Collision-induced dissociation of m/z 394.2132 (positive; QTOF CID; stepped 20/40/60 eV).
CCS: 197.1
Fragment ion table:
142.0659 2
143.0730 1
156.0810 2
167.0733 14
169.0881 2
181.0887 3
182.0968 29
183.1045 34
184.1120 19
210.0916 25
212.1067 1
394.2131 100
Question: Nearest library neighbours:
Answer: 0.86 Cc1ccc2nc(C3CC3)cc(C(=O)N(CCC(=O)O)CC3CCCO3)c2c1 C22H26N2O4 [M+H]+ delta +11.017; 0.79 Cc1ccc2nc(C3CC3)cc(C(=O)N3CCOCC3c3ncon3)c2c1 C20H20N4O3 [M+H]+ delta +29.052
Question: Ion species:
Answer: [M+H]+
Question: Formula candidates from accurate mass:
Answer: C16H27N9OS (0.0 ppm), C23H27N3O3 (+1.7 ppm), C13H25F6N7 (-4.2 ppm), C12H29F2N5O7 (+6.2 ppm), C13H31N9OS2 (-8.6 ppm); 62 CHNOPSFCl formulas within 10 ppm
Question: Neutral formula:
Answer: C23H27N3O3
Question: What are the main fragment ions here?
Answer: 210.0916 C14H12NO+, 184.1120 C13H14N+, 183.1045 C13H13N+, 182.0968 C13H12N+, 167.0733 C12H9N+
Question: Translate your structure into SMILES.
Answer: Cc1ccc2nc(C3CC3)cc(C(=O)N3CCC(C4(C)COC(=O)N4)CC3)c2c1
